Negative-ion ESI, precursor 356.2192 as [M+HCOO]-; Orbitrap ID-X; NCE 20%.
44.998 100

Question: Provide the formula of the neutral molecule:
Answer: C16H29N3O3
Question: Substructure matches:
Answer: amide; urea; piperidine
Question: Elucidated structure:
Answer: CC(C)CC(=O)N1CCC(NC(=O)NC2CCOCC2)CC1
Question: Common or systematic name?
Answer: 3-[1-(3-methylbutanoyl)piperidin-4-yl]-1-(oxan-4-yl)urea
